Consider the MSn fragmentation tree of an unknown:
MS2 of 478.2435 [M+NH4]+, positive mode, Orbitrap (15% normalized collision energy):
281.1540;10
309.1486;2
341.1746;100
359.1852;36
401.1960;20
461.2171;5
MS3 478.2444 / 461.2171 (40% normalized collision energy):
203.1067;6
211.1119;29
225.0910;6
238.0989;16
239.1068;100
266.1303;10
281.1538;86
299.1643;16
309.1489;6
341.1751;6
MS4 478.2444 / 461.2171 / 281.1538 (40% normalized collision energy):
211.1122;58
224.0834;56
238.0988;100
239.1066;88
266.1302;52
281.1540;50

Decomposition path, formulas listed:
C25H36NO8+, minus H3N gives C25H33O8+, minus C6H12O6 gives C19H21O2+
{"formula": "C25H32O8", "smiles": "C12(C)c3c(O)cc(C(C)C)cc3C(=O)C(OC(C)=O)C1C(C)(C(=O)OC)CCC2OC(C)=O"}
